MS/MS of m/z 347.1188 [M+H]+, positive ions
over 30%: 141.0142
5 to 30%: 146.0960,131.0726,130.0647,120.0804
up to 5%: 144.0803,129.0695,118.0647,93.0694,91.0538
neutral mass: 346.1129
formula: C18H16F2N2O3
fragments: 146.0960 C10H12N+; 141.0142 C7H3F2O+; 131.0726 C9H9N+; 130.0647 C9H8N+; 120.0804 C8H10N+
smiles: N(CC1CN(c2ccc(C)cc2)C(=O)O1)C(=O)c1c(F)cccc1F
instrument: Orbitrap ID-X
collision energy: NCE 60
